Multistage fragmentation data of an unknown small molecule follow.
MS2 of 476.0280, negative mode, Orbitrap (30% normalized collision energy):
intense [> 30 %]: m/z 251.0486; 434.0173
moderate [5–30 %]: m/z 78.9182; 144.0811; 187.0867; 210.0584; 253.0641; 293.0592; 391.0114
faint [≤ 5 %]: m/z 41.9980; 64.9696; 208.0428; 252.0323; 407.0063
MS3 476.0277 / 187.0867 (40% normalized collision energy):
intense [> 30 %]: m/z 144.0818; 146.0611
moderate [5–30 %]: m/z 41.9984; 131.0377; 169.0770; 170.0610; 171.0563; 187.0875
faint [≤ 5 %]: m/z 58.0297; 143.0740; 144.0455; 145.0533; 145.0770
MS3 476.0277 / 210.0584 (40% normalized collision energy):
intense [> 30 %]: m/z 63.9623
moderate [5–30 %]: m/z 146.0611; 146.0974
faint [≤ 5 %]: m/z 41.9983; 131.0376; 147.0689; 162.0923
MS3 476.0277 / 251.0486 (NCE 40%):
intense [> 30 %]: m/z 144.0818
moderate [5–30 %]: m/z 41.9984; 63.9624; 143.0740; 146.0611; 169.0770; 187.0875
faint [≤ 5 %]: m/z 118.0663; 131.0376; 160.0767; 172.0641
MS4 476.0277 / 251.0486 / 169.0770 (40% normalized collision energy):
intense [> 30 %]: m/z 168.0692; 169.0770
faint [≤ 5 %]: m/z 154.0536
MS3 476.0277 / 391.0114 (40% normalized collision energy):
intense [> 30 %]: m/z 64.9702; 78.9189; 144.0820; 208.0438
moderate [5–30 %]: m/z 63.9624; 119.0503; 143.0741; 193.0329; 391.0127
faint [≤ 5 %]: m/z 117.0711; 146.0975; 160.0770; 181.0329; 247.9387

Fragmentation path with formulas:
C20H19BrN3O4S-, minus C9H8BrNO3S gives C11H11N2O-
C20H19BrN3O4S-, minus C10H7BrN2O2 gives C10H12NO2S-
C20H19BrN3O4S-, minus C9H8BrNO gives C11H11N2O3S-, minus H2O3S gives C11H9N2-
C20H19BrN3O4S-, minus C3H3NO2 gives C17H16BrN2O2S-
How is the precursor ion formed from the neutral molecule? [M-H]-. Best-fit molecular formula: C20H20BrN3O4S. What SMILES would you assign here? c1cc(Br)ccc1CNS(=O)(=O)c1cc(-c2c(C)noc2NC(C)=O)ccc1C. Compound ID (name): N-[4-(3-{[(4-BROMOPHENYL)METHYL]SULFAMOYL}-4-METHYLPHENYL)-3-METHYL-1,2-OXAZOL-5-YL]ACETAMIDE.
